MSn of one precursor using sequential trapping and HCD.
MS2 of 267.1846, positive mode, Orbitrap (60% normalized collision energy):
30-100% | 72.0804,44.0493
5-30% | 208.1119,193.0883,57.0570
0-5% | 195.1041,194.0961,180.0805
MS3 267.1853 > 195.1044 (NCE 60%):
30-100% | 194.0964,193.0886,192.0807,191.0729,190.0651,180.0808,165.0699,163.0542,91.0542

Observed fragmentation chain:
C18H23N2+ -(C4H10N)-> C14H13N+
ADDUCT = [M+H]+
FORMULA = C18H22N2
CLASS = Dibenzazepines
NAME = desipramine
SMILES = CNCCCN1c2ccccc2CCc2ccccc21
